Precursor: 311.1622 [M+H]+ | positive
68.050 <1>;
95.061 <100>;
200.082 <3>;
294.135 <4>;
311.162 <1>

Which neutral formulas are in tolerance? C13H27O6P (+1.3 ppm), C18H21F3O (+1.5 ppm), C16H18N6O (+2.3 ppm), C14H23N4O2P (-3.0 ppm); 33 CHNOPSFCl formulas within 10 ppm
Molecular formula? C16H18N6O
Write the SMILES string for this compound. Cc1cnn(-c2ccc(C(N)=O)cc2NCc2ccnn2C)c1
Which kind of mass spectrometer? Bruker timsTOF Pro 2
Energy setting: 20/40/60 eV combined
CCS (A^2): 174.4
